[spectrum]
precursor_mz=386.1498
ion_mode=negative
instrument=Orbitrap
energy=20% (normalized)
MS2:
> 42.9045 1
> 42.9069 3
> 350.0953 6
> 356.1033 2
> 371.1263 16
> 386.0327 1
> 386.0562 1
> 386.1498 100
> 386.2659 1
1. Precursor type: [M-H]-
2. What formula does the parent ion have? C23H20N3O3-
3. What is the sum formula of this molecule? C23H21N3O3
4. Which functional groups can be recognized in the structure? methoxy, aniline nitrogen, benzene ring, pyrimidine
5. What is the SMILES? c1nc(Nc2ccc(Oc3ccccc3)cc2C)c2cc(OC)c(OC)cc2n1
6. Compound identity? APS-2-79
